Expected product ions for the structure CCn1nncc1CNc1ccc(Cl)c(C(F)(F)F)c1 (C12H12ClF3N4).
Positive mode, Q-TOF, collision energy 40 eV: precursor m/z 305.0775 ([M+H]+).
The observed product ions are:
strong (>30%): 70.0411 [C2H4N3+] 98.0719 [C4H8N3+] 208.0141 [C8H6ClF3N+]
medium (5-30%): 82.0409 [C3H4N3+] 96.0557 [C4H6N3+] 110.0724 [C5H8N3+] 111.0796 [C5H9N3+] 202.0234
